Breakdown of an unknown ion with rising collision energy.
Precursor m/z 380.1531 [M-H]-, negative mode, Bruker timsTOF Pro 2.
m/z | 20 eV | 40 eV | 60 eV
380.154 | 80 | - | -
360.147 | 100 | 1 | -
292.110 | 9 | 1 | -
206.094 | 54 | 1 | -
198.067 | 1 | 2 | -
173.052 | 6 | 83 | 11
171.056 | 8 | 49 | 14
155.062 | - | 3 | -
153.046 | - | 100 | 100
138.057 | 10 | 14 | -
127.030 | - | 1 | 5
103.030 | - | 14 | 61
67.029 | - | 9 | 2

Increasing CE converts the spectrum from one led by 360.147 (C20H18N5O2-) to one led by 153.046 (C10H5N2-).
- Key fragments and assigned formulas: 360.147 C20H18N5O2-, 206.094 C10H12N3O2-, 173.052 C10H6FN2-, 171.056 C10H7N2O-, 153.046 C10H5N2-, 138.057 C7H8NO2-
- Suggest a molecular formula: C20H20FN5O2
- Which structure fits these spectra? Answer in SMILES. O=C(NC1CC(Cn2cccn2)CC1O)c1ccc(-c2cncnc2)cc1F
- Molecule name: rac-2-fluoro-N-[(1R,2R)-2-hydroxy-4-[(1H-pyrazol-1-yl)methyl]cyclopentyl]-4-(pyrimidin-5-yl)benzamide
